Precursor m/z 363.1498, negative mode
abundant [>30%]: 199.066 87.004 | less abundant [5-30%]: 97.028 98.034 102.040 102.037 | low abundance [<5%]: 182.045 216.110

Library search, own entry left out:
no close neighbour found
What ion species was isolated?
[M+HCOO]-
What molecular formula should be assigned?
C16H22N4OS
What's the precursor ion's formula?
C17H23N4O3S-
Give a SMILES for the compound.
CC(C)c1nnc(CNC(=O)NCCc2ccccc2C)s1
Instrument:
Bruker timsTOF Pro 2
Energy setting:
40 eV
Collision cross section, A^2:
194.5
